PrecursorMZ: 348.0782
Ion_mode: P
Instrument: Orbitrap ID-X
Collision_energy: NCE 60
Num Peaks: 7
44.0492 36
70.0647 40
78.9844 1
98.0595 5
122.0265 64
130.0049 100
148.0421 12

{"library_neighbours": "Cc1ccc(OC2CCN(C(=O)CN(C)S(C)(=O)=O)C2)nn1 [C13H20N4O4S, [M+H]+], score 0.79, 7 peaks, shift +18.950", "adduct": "[M+H]+", "formula": "C13H18ClN3O4S", "fragments": "130.0049 C5H5ClNO+; 122.0265 C3H8NO2S+; 98.0595 C5H8NO+; 70.0647 C4H8N+; 44.0492 C2H6N+", "rdbe": "6", "smiles": "CN(CC(=O)N1CCC(Oc2ccncc2Cl)C1)S(C)(=O)=O"}
